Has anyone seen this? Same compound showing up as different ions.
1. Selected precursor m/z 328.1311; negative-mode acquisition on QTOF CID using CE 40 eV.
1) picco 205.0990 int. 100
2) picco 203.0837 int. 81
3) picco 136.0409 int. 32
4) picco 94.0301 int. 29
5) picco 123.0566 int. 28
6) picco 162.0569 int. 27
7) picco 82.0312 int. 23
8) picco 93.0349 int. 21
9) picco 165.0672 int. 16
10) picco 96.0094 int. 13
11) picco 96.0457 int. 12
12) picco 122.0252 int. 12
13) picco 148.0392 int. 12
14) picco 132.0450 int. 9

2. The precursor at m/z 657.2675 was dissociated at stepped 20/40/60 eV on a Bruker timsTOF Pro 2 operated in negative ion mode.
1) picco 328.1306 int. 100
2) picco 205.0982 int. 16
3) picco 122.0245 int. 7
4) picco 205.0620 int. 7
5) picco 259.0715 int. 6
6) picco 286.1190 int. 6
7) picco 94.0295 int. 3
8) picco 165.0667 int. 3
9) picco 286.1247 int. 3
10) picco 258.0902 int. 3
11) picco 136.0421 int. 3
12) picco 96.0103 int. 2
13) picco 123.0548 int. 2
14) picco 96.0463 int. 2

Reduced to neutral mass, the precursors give 329.1384 from 328.1311 as [M-H]-; 329.1374 from 657.2675 as [2M-H]-.
Anyone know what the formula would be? C17H19N3O4
Base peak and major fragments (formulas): from the [M-H]- precursor, 205.0990 C11H13N2O2-, 203.0837 C11H11N2O2-, 136.0409 C7H6NO2-, 123.0566 C6H7N2O-, 94.0301 C5H4NO-
Structure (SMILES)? Cc1cc(CC(=O)N2CCN(C(=O)c3cccc(O)c3)CC2)no1
